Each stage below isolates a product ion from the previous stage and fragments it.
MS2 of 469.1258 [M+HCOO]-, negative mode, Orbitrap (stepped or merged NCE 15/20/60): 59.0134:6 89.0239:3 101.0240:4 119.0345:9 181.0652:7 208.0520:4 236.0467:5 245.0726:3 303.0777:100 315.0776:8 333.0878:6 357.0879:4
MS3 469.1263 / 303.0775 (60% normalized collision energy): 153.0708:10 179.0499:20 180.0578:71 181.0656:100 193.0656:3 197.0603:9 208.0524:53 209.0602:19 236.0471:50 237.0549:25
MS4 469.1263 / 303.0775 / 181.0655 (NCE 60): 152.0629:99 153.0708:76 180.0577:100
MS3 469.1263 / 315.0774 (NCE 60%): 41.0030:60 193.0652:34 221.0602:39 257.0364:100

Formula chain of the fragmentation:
C22H26ClO9-, minus C5H10O6 gives C17H16ClO3-, minus C4H7ClO2 gives C13H9O-
C22H26ClO9-, minus C4H10O6 gives C18H16ClO3-
1. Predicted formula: C21H25ClO7
2. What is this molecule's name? Dapagliflozin impurity
3. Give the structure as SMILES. CCOc1ccc(Cc2cc(C3(O)OC(CO)C(O)C(O)C3O)ccc2Cl)cc1
